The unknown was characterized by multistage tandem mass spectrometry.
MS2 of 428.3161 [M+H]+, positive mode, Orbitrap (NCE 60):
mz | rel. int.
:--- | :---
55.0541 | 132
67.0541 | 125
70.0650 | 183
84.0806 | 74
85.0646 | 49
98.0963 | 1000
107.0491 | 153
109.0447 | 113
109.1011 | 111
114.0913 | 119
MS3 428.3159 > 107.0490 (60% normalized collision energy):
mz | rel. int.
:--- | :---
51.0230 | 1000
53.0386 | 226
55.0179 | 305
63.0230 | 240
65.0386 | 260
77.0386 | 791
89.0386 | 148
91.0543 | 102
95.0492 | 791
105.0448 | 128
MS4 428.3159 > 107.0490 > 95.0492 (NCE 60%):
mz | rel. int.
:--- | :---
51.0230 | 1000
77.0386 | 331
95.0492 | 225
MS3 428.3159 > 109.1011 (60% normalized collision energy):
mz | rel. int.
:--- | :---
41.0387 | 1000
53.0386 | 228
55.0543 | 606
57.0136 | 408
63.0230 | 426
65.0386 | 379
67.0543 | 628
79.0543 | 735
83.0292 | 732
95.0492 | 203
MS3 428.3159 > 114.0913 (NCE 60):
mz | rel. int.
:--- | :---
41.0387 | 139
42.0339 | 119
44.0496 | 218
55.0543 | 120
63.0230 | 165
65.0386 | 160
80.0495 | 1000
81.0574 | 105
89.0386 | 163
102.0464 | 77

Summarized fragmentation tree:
C27H42NO3+ -(C20H35NO2)-> C7H7O+ -(C)-> C6H7O+
C27H42NO3+ -(C19H29NO3)-> C8H13+
C27H42NO3+ -(C21H30O2)-> C6H12NO+
Formula: C27H41NO3
Class: Steroidal alkaloids
Smiles: CC1=C2CC3C(CC(=O)C4CC(O)CCC43C)C2CCC12OC1CC(C)CNC1C2C
Name: Peimisine
